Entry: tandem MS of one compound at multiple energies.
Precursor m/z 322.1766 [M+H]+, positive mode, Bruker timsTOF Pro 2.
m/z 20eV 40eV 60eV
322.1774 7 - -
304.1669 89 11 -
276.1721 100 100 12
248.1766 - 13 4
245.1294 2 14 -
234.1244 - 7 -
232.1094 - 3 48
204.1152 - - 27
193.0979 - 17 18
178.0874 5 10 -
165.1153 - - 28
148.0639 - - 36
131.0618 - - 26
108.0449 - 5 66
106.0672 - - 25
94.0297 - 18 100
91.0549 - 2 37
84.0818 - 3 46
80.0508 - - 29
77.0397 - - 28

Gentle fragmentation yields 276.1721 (C15H22N3O2+) as the main ion, while stronger fragmentation makes 94.0297 (C5H4NO+) the main ion.
Fragments	304.1669 C16H22N3O3+, 276.1721 C15H22N3O2+, 248.1766 C14H22N3O+, 245.1294 C14H17N2O2+, 232.1094 C12H14N3O2+, 204.1152 C11H14N3O+, 193.0979 C10H13N2O2+, 148.0639 C8H8N2O+
Formula	C16H23N3O4
Smiles	CC(C)Cc1cc(C(=O)N2CCN(C)C(=O)C2CO)cc(O)n1
